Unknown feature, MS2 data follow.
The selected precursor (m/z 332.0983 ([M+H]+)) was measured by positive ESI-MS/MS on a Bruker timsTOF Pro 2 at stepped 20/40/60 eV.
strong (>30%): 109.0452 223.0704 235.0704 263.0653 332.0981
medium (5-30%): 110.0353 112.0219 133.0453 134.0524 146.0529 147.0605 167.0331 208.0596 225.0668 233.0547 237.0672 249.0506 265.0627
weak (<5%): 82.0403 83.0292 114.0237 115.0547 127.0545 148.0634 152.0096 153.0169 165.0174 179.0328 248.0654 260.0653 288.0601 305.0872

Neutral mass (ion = [M+H]+): 332.0983 - 1.0073 = 331.0910 Da.
Accurate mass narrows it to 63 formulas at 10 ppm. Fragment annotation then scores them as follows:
C7H16ClF2N9S +1.3 ppm, 98%
C12H15F2N5O2S -1.3 ppm, 100%
C15H14FN5OS +2.2 ppm, 100%
C13H16F2N3O3P +3.9 ppm, 100%
C12H12F3N5O3 +5.4 ppm, 98%
Coverage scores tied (C15H14FN5OS, C12H15F2N5O2S); formula set to C15H14FN5OS (+2.2 ppm, RDBE 11).
Fragment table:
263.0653 C13H12FN2OS+, loss of C2H3N3
249.0506 C12H10FN2OS+, loss of C3H5N3
235.0704 C12H12FN2S+, loss of C3H3N3O
223.0704 C11H12FN2S+, loss of C4H3N3O
208.0596 C11H11FNS+, loss of C4H4N4O
110.0353 C4H4N3O+, loss of C11H11FN2S
109.0452 C7H6F+, loss of C8H9N5OS; fluorobenzyl
What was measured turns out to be Cc1nc(NC(=O)Cn2cncn2)sc1Cc1cccc(F)c1, i.e. C15H14FN5OS.
